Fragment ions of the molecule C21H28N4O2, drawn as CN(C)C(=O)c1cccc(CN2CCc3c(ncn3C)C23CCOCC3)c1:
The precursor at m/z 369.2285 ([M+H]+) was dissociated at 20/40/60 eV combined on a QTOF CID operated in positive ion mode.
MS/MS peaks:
Big peaks, > 30 %: [369.229 [C21H29N4O2+] 149.108 [C9H13N2+] 179.119 [C10H15N2O+] 119.050 [C8H7O+]]
Mid-size peaks, 5–30 %: [351.219 [C21H27N4O+] 161.108 [C10H13N2+] 162.094 [C10H12NO+] 91.055 [C7H7+] 339.218 [C20H27N4O+] 134.085 [C8H10N2+] 191.119 [C11H15N2O+]]
Small peaks, ≤ 5 %: [311.186 [C18H23N4O+] 108.081 [C7H10N+] 133.077 [C8H9N2+] 109.077 [C6H9N2+] 120.081 [C8H10N+] 146.084 [C9H10N2+] 122.097 [C8H12N+] 121.078 [C7H9N2+] 147.092 [C9H11N2+]]
Collision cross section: 182.6
